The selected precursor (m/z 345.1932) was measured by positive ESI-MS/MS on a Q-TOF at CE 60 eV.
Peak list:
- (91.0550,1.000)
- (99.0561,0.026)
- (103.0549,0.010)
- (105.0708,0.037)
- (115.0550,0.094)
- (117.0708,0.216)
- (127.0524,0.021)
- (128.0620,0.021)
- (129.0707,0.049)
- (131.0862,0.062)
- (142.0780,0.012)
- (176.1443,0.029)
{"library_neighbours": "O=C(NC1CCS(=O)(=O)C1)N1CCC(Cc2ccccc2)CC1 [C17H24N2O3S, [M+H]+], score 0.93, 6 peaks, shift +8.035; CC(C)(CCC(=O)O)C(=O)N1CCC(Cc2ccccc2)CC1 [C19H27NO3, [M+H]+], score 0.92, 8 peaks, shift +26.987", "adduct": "[M+H]+", "candidate_formulas": "C18H24N4O3 (+3.1 ppm), C13H24F4N4O2 (+6.9 ppm), C23H24N2O (-8.5 ppm); 41 CHNOPSFCl formulas within 10 ppm", "formula": "C18H24N4O3", "fragments": "131.0862 C10H11+; 129.0707 C10H9+; 117.0708 C9H9+; 115.0550 C9H7+; 91.0550 C7H7+", "smiles": "O=C(NCCN1C(=O)CNC1=O)N1CCC(Cc2ccccc2)CC1", "name": "4-benzyl-N-[2-(2,5-dioxoimidazolidin-1-yl)ethyl]piperidine-1-carboxamide"}
